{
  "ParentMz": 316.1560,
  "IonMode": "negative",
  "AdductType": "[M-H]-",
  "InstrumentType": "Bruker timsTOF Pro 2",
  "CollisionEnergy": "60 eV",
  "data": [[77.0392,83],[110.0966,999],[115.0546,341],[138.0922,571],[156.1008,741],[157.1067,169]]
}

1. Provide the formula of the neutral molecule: C18H23NO4
2. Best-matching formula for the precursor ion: C18H22NO4-
3. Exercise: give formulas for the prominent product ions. 156.1008 C8H14NO2-, 138.0922 C8H12NO-, 115.0546 C9H7-, 110.0966 C7H12N-, 77.0392 C6H5-
4. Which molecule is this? 3-[1-(3,4-dihydro-1H-2-benzopyran-1-carbonyl)piperidin-2-yl]propanoic acid
5. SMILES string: O=C(O)CCC1CCCCN1C(=O)C1OCCc2ccccc21
